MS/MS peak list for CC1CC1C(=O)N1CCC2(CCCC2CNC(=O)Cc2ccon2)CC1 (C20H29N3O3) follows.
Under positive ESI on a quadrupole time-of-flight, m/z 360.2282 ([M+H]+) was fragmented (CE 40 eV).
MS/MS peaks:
109.028 <14.9>
124.113 <5.9> "C8H14N+"
135.115 <4.0>
150.128 <5.8> "C10H16N+"
152.144 <71.6> "C10H18N+"
169.168 <6.0> "C10H21N2+"
276.177 <6.1>
278.186 <100.0> "C15H24N3O2+"
280.183 <6.7>
CCS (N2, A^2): 177.5
